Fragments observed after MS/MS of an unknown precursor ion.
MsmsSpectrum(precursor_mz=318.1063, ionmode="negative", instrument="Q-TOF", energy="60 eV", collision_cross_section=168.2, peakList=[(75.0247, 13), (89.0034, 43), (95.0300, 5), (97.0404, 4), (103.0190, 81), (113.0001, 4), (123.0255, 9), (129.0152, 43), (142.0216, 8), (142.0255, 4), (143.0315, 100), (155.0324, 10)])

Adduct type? [M-H]-. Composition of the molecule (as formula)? C16H15F2N3O2. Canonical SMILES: C#CCCC1(CCC(=O)NC2COc3cc(F)cc(F)c32)N=N1.
